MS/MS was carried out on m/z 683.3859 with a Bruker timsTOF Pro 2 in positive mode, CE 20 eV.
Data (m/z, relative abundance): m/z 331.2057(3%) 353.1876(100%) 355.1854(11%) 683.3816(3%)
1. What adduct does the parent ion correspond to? [2M+Na]+
2. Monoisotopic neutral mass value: 330.1977
3. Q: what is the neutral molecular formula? C16H30N2O3S
4. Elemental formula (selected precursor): C32H60N4NaO6S2+
